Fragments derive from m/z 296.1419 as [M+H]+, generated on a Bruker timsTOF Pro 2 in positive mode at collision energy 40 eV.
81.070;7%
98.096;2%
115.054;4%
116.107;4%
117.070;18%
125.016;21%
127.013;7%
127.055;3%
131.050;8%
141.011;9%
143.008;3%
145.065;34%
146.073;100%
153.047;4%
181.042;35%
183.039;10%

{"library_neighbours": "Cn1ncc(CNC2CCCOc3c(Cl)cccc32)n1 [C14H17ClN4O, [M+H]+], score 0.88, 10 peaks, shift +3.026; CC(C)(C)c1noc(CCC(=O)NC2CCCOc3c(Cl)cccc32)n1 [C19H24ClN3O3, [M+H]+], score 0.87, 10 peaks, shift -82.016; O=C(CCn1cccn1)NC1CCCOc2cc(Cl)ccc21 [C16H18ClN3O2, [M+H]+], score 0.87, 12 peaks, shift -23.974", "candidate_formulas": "C16H22ClNO2 (+2.4 ppm), C9H19ClFN7O (+7.7 ppm), C11H19F6NO (-8.3 ppm), C13H26ClNO2S (-9.0 ppm); 25 CHNOPSFCl formulas within 10 ppm", "formula": "C16H22ClNO2", "fragments": "181.042 C10H10ClO+; 153.047 C9H10Cl+; 145.065 C10H9O+; 141.011 C7H6ClO+; 131.050 C9H7O+; 125.016 C7H6Cl+; 117.070 C9H9+; 81.070 C6H9+", "diagnostic_ions": "125.016 = chlorobenzyl", "smiles": "OC1CCC(NC2CCCOc3c(Cl)cccc32)CC1", "name": "(1s,4s)-4-[(9-chloro-2,3,4,5-tetrahydro-1-benzoxepin-5-yl)amino]cyclohexan-1-ol"}
